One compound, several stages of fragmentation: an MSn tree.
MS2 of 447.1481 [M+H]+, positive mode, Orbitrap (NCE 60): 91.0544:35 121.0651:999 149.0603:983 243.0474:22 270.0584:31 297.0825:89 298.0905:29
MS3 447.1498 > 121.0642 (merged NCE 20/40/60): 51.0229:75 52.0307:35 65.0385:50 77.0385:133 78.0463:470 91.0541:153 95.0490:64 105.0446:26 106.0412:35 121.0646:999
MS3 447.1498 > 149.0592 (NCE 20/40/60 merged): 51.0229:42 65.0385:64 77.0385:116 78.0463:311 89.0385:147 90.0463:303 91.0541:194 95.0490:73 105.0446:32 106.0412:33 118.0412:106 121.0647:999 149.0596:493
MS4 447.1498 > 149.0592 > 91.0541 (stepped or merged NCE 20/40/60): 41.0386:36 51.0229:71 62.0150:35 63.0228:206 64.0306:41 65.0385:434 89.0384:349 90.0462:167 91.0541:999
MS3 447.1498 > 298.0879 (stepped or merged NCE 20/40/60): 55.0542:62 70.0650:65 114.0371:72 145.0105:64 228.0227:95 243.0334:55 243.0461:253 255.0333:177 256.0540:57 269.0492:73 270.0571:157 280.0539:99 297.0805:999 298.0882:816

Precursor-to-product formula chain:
C24H23N4O3S+ -(C16H14N4O2S)-> C8H9O+
C24H23N4O3S+ -(C15H14N4OS)-> C9H9O2+ -(C2H2O2)-> C7H7+
1. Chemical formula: C24H22N4O3S
2. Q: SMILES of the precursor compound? c1cc(Cn2nc(-c3ccccc3)c3sc(N4CCCC4)nc3c2=O)ccc1C(=O)OC
